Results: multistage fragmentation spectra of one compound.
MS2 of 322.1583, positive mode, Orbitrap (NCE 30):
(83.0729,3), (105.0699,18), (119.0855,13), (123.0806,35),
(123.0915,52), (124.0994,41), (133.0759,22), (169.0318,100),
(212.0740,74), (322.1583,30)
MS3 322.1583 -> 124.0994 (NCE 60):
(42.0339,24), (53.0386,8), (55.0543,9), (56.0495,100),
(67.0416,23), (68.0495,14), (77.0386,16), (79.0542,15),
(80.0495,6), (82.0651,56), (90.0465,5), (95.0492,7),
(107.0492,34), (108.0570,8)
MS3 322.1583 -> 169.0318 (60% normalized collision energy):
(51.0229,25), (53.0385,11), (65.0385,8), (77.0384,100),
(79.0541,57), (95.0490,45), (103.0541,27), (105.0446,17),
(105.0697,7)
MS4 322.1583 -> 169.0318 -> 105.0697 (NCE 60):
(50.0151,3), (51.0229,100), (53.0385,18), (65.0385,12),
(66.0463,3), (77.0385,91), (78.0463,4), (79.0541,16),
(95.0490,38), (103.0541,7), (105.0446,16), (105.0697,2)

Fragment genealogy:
C16H24N3O2S+ -(C9H12NO2S)-> C7H12N2+
C16H24N3O2S+ -(C8H15N3)-> C8H9O2S+ -(O2S)-> C8H9+
- Ionized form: [M+H]+
- Determine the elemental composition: C16H23N3O2S
- Structure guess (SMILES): n1c(C)c(CN(C)S(=O)(=O)c2cc(C)ccc2C)c(C)n1C
